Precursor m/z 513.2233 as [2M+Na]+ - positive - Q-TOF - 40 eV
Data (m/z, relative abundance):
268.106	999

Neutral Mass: 245.1164
Formula: C13H15N3O2
